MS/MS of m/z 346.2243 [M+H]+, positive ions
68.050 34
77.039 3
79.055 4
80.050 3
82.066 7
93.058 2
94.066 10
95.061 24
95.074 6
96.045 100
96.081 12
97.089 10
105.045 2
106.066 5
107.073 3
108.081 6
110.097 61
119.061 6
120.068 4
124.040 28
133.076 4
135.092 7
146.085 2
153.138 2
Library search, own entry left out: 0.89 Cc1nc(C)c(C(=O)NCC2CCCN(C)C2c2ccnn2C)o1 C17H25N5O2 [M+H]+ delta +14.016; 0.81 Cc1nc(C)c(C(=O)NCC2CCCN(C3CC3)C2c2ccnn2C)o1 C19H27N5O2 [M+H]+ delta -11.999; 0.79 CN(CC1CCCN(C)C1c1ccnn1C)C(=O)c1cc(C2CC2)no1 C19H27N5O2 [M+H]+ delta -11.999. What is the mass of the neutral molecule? 345.2165. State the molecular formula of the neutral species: C18H27N5O2. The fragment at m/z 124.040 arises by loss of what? C12H22N4. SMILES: Cc1nc(C)c(C(=O)N(C)CC2CCCN(C)C2c2ccnn2C)o1. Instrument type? Bruker timsTOF Pro 2. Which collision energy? 60 eV. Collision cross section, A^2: 185.9.
